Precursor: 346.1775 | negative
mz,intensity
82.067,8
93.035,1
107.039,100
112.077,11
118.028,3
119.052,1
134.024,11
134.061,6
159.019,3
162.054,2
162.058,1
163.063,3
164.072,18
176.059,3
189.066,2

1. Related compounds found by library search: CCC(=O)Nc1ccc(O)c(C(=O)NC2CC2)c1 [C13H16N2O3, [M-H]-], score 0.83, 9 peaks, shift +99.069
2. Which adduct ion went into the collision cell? [M-H]-
3. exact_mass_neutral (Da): 347.1845
4. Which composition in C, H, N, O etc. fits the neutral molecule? C18H25N3O4
5. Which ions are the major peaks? 176.059 C9H8N2O2-; 164.072 C9H10NO2-; 159.019 C8H3N2O2-; 134.061 C8H8NO-; 134.024 C7H4NO2-; 112.077 C6H10NO-; 107.039 C6H5NO-; 82.067 C5H8N-
6. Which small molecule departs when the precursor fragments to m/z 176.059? C9H16NO2
7. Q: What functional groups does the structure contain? amide; lactam; phenol; benzene ring
8. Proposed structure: CCC(=O)Nc1ccc(O)c(C(=O)NCCN2CCCCCC2=O)c1
9. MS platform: Bruker timsTOF Pro 2
10. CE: 60 eV
11. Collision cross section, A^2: 188.3
